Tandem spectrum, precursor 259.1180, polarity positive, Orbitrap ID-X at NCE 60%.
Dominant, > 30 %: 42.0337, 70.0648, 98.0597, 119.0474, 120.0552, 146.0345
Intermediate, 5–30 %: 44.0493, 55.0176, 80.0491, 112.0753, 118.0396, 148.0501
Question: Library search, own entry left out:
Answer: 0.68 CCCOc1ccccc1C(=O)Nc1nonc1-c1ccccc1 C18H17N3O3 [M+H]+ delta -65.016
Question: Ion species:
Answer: [M+H]+
Question: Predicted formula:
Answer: C13H14N4O2
Question: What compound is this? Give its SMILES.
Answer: O=C(c1cnn2ccncc12)N1CCOCC12CC2
